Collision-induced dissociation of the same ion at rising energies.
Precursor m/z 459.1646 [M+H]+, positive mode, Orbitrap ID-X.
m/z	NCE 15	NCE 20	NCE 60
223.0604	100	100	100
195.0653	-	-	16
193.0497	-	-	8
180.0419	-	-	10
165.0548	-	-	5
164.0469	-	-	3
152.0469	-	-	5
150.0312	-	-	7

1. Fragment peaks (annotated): 223.0604 C11H11O5+; 195.0653 C10H11O4+; 180.0419 C9H8O4+
2. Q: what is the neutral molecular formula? C24H26O9
3. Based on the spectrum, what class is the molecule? Benzophenones
4. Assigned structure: COC(=O)c1cc(OC)cc(OC)c1C(=O)c1c(OC)cc2c(c1O)C1CCCC(C)(O2)O1
